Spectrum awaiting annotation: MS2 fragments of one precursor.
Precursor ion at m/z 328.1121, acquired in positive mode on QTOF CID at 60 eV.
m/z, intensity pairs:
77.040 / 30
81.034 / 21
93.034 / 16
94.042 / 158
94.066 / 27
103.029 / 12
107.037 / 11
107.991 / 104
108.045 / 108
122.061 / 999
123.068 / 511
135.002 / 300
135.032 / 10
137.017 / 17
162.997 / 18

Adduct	[M+H]+
Neutral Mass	327.1041
Precursor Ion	C17H18N3O2S+
Fragments	135.002 C6H3N2S+; 123.068 C7H9NO+; 122.061 C7H8NO+
Diagnostic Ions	77.040 = phenyl
Formula	C17H17N3O2S
Rdbe	11
Groups	amide; benzene ring; pyridine; thiazole
Smiles	CC(C)Oc1ccc(N(C)C(=O)c2nc3cccnc3s2)cc1
